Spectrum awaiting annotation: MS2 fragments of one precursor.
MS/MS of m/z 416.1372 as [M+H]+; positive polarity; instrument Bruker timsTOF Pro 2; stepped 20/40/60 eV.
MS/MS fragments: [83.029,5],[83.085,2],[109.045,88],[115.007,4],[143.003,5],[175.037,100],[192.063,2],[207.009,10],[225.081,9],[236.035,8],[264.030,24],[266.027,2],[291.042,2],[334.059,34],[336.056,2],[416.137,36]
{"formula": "C17H20F3N5O2S", "groups": "amide, thioether, benzene ring, trifluoromethyl", "smiles": "FC(F)(F)Oc1ccccc1CNC(=O)CSc1nnnn1C1CCCCC1"}
